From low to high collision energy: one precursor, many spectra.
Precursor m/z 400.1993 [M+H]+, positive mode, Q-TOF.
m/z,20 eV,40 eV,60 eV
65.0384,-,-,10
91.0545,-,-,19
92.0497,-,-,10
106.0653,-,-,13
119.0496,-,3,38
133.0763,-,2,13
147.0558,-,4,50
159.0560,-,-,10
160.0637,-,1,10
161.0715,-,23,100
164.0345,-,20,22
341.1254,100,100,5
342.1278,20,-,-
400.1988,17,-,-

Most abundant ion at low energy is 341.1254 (C17H17N4O4+); at high energy it is 161.0715 (C9H9N2O+).
Question: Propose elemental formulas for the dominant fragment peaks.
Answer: 341.1254 C17H17N4O4+, 164.0345 C8H6NO3+, 161.0715 C9H9N2O+, 147.0558 C8H7N2O+, 133.0763 C8H9N2+, 119.0496 C8H7O+, 106.0653 C7H8N+, 91.0545 C7H7+
Question: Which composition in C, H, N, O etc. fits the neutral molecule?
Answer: C20H25N5O4
Question: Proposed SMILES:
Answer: [O-][N+](=O)c1c(C)cccc1C(=O)NCC1CCn2ncc(C(=O)NC(C)C)c2C1
